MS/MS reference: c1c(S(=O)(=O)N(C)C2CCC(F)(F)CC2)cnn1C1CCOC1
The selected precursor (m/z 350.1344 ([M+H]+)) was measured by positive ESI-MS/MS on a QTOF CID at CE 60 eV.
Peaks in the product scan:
69.0458:14 77.0402:36 79.0552:45 81.0451:8 93.9964:19 95.9922:7 97.0458:7 99.0617:86 110.0959:11 126.0026:8 128.0869:7 130.1038:8 130.9918:100 145.0070:15 148.0927:14 162.0348:53
